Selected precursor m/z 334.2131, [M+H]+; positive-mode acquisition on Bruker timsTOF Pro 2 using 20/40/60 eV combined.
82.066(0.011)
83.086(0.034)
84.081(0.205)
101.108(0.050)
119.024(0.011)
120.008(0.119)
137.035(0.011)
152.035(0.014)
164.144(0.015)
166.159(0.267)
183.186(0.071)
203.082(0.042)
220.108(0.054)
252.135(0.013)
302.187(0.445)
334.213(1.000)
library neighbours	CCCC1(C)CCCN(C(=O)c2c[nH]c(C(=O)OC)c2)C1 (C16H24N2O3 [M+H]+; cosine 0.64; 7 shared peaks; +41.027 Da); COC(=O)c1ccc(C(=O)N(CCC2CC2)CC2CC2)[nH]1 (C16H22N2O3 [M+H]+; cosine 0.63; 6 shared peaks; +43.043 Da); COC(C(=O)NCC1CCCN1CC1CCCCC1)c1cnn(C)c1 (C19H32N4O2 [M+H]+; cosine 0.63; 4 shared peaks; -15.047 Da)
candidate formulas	C18H27N3O3 (+1.7 ppm), C17H32ClNO3 (-3.7 ppm), C11H24FN9O2 (+6.4 ppm); 18 CHNOPSFCl formulas within 10 ppm
formula	C18H27N3O3
rdbe	7
smiles	COC(=O)c1ccc(C(=O)NC2CCN(C3CCCCC3)CC2)[nH]1
name	methyl 5-[(1-cyclohexylpiperidin-4-yl)carbamoyl]-1H-pyrrole-2-carboxylate
